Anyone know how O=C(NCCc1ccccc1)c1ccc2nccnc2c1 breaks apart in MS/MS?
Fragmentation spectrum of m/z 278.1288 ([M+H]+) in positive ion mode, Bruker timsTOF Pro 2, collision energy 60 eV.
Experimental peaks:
```
'74.0157': 2
'75.0242': 7
'77.0394': 67
'78.0342': 3
'79.0552': 38
'102.0346': 77
'103.0548': 50
'105.0706': 50
'129.0453': 100
'131.0610': 6
'157.0408': 7
```
CCS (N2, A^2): 164.0
